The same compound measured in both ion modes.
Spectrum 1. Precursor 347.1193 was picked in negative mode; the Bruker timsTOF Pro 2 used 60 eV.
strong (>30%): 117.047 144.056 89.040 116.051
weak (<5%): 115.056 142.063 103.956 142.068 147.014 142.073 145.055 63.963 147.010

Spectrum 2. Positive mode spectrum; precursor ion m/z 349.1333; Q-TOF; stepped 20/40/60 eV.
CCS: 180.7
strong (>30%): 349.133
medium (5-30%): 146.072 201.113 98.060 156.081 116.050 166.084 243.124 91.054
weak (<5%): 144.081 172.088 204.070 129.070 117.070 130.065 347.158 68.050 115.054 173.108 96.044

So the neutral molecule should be 348.1266 from 347.1193 as [M-H]-, 348.1260 from 349.1333 as [M+H]+.
Question: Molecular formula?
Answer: C16H20N4O3S
Question: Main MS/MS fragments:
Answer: from the [M-H]- precursor, 144.056 C8H6N3-
Question: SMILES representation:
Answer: CC(C)S(=O)(=O)CC(=O)N1CC(n2cc(-c3ccccc3)nn2)C1
